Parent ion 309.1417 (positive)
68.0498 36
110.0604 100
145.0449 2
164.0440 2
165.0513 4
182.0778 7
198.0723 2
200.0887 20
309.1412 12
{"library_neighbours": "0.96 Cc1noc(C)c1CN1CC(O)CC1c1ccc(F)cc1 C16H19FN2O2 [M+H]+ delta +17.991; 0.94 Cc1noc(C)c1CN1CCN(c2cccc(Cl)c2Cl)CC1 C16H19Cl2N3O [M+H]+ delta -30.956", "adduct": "[M+H]+", "neutral_mass": "308.1336", "formula": "C16H18F2N2O2", "precursor_ion": "C16H19F2N2O2+", "smiles": "Cc1noc(C)c1CN1CC(O)CC1c1ccc(F)c(F)c1", "instrument": "Bruker timsTOF Pro 2", "collision_energy": "20/40/60 eV combined", "ccs": "168.2"}
